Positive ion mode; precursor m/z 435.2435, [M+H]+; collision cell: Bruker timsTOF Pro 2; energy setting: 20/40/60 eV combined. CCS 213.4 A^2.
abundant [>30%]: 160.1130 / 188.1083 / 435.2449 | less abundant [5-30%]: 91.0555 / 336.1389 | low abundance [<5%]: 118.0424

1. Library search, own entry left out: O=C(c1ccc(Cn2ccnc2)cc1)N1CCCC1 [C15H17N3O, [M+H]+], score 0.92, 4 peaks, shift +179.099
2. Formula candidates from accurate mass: C22H34N4O3S (+2.4 ppm), C29H35ClO (-3.3 ppm), C12H32F2N10O3S (+3.4 ppm), C20H39ClF3O2P (+7.8 ppm), C14H33F3N8O2S (-8.5 ppm); 100 CHNOPSFCl formulas within 10 ppm
3. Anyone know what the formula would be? C22H34N4O3S
4. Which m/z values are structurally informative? 91.0555 = benzyl/tropylium
5. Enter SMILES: O=C(c1ccc(CN2CCN(S(=O)(=O)N3CCCCCC3)CC2)cc1)N1CCCC1
